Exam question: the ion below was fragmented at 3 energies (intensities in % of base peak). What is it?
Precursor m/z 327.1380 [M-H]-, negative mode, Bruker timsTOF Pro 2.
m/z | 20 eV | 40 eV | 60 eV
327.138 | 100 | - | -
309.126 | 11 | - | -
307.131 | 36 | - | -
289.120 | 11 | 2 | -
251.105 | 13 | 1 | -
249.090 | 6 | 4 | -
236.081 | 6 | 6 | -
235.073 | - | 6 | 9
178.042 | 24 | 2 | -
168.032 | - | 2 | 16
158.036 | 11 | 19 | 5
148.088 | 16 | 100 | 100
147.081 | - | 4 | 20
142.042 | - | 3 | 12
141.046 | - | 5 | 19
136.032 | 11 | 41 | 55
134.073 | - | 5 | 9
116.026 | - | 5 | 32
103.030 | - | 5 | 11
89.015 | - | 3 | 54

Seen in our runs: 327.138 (C16H16FN6O-) tops the low-energy scan, 148.088 (C8H10N3-) tops the high-energy scan.
Fragments	309.126 C16H14FN6-, 307.131 C16H15N6O-, 289.120 C16H13N6-, 251.105 C13H11N6-, 178.042 C8H5FN3O-, 158.036 C8H4N3O-, 148.088 C8H10N3-, 142.042 C8H4N3-
Formula	C16H17FN6O
Smiles	N#Cc1cnc(NCC2CCC(c3nc(C4CC4)n[nH]3)O2)c(F)c1
Name	6-({[(2R,5S)-5-(3-cyclopropyl-1H-1,2,4-triazol-5-yl)oxolan-2-yl]methyl}amino)-5-fluoropyridine-3-carbonitrile
